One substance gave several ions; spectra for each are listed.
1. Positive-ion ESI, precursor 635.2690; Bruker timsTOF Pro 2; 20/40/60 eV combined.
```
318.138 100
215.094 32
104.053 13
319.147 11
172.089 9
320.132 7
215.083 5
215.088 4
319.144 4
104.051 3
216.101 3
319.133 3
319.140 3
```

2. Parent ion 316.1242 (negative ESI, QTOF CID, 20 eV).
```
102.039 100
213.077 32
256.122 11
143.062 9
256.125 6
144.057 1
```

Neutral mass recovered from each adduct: 317.1309 from 635.2690 as [2M+H]+; 317.1315 from 316.1242 as [M-H]-.
Give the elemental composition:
C15H19N5OS
Exercise: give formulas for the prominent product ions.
from the [M-H]- precursor, 256.122 C13H14N5O-, 213.077 C11H9N4O-, 143.062 C9H7N2-, 102.039 C4H8NS-
Elucidated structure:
CC(NC(=O)N1CCSCC1)c1ccc(-n2cncn2)cc1
Best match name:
N-{1-[4-(1H-1,2,4-triazol-1-yl)phenyl]ethyl}thiomorpholine-4-carboxamide
